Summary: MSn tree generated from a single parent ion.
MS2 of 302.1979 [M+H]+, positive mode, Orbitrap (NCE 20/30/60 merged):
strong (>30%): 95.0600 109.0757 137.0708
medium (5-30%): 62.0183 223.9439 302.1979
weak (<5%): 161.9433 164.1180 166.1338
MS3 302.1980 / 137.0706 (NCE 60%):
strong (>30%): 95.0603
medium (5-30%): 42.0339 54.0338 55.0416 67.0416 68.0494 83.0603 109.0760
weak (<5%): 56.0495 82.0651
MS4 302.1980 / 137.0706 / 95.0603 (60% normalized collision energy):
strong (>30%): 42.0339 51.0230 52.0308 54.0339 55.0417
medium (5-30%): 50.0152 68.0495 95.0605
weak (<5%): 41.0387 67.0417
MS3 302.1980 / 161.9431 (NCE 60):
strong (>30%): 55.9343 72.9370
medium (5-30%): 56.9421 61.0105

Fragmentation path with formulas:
C16H24N5O+, minus C9H15N3 gives C7H9N2O+, minus C2H2O gives C5H7N2+
Q: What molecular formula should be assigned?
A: C16H23N5O
Q: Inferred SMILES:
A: Cc1cc(C2CCN(C(=O)CCc3ccn(C)n3)CC2)n[nH]1
